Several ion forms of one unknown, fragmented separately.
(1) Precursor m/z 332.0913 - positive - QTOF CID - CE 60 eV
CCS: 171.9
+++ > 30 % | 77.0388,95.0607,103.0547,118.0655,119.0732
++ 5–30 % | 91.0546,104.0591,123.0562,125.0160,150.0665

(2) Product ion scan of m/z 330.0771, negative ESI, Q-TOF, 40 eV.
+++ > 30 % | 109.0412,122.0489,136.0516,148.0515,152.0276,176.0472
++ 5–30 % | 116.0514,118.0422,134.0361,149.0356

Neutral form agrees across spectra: 331.0840 from 332.0913 as [M+H]+; 331.0844 from 330.0771 as [M-H]-.
Question: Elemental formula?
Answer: C15H14ClN5O2
Question: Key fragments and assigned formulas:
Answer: from the [M-H]- precursor, 152.0276 C8H7ClN-; 134.0361 C6H4N3O-; 116.0514 C8H6N-
Question: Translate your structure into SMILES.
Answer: c1(=O)[nH]c(C)cn2nnc(C(=O)NCCc3ccccc3Cl)c12
